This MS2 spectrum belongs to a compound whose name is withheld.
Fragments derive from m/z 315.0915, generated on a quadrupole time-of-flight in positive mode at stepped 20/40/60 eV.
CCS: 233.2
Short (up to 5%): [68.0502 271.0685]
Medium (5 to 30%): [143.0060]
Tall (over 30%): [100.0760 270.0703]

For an [M+H]+ ion, the uncharged species has mass 315.0915 - 1.0073 = 314.0842 Da.
formula_candidates=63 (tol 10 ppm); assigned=C14H16ClFN2O3; error=+2.8 ppm; rdbe=7
Assigned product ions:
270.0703 C13H14ClFNO2+, loss of formamide (or NH3 + CO) (CH3NO)
143.0060 C7H5ClF+, loss of C7H12N2O3
100.0760 C5H10NO+, loss of C9H7ClFNO2
68.0502 C4H6N+, loss of C10H11ClFNO3
Bond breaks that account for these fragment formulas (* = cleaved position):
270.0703 *C1CC(OC)CN1C(=O)Cc1c(F)cccc1Cl
143.0060 *Cc1c(F)cccc1Cl
100.0760 *C1CC(OC)CN1*
It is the C14H16ClFN2O3 compound drawn as O=C(N)C1CC(OC)CN1C(=O)Cc1c(F)cccc1Cl.
